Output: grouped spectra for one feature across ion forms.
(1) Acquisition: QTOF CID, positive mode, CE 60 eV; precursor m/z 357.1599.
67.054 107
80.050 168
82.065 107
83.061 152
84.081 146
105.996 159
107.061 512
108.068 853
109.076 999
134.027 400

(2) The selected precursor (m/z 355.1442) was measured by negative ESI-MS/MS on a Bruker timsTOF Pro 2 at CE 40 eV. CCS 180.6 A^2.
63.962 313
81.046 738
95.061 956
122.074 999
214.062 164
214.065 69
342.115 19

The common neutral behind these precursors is 356.1526 from 357.1599 as [M+H]+, 356.1515 from 355.1442 as [M-H]-.
Q: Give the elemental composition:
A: C15H24N4O4S
Q: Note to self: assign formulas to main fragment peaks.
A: from the [M-H]- precursor, 214.065 C8H12N3O2S-; 122.074 C6H8N3-; 95.061 C5H7N2-; 81.046 C4H5N2-; 63.962 O2S-
Q: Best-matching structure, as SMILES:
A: COC1(CNC(=O)N2CCS(=O)(=O)CC2c2cnn(C)c2)CCC1
